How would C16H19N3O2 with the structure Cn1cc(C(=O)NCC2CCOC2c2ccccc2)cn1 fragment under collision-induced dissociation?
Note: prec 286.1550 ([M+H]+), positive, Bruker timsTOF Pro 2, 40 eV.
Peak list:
109.041:100 128.063:8 202.160:5 105.071:3 143.086:3
Collision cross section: 168.6
